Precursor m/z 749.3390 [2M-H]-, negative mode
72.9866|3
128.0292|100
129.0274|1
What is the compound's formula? C18H25N5O2S. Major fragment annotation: 128.0292 C4H6N3S-. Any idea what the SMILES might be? CCc1nnc(NC(=O)NC2CN(Cc3ccccc3)CCC2CO)s1. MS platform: Bruker timsTOF Pro 2. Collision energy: 60 eV. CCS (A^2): 291.6.
